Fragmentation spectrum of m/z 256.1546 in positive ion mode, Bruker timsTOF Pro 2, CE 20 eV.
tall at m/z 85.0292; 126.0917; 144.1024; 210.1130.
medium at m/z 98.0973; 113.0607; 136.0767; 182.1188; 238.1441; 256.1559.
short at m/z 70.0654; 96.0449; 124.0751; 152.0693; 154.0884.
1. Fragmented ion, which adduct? [M+H]+
2. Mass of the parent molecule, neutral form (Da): 255.1471
3. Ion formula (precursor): C13H22NO4+
4. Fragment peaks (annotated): 238.1441 C13H20NO3+; 210.1130 C11H16NO3+; 144.1024 C7H14NO2+; 126.0917 C7H12NO+; 85.0292 C4H5O2+
5. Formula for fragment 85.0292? C4H5O2+
6. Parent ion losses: H2O (water) to 238.1441, C2H6O (ethanol) to 210.1130
7. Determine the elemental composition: C13H21NO4
8. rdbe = 4
9. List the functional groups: carboxylic acid; amide
10. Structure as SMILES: CCOC1CC1C(=O)N(CC(C)C(=O)O)C1CC1
11. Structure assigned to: 3-[N-cyclopropyl-1-(2-ethoxycyclopropyl)formamido]-2-methylpropanoic acid
